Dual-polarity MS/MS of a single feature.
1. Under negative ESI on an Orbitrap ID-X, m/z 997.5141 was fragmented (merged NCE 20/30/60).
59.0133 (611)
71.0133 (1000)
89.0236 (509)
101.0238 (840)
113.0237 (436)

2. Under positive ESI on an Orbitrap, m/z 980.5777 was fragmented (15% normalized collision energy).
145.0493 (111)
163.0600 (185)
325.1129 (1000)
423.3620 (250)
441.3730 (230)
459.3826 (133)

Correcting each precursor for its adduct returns 962.5447 from 997.5141 as [M+Cl]-; 962.5439 from 980.5777 as [M+NH4]+.
- Formula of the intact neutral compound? C48H82O19
- Annotated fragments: from the [M+Cl]- precursor, 101.0238 C4H5O3-, 71.0133 C3H3O2-, 59.0133 C2H3O2-
- Compound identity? Mogroside III A1
- Assigned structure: CC(CCC(OC1OC(COC2OC(CO)C(O)C(O)C2O)C(O)C(O)C1OC1OC(CO)C(O)C(O)C1O)C(C)(C)O)C1CCC2(C)C3CC=C4C(CCC(O)C4(C)C)C3(C)C(O)CC12C
